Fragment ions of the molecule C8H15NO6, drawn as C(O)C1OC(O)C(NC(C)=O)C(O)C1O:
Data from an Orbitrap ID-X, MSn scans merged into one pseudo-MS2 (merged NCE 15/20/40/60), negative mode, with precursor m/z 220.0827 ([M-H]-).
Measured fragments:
large: [59.0135 [C2H3O2-]; 101.0240 [C4H5O3-]; 119.0346 [C4H7O4-]; 100.0400 [C4H6NO2-]; 55.0188 [C3H3O-]]
medium: [89.0240 [C3H5O3-]; 58.0296 [C2H4NO-]; 83.0138 [C4H3O2-]]
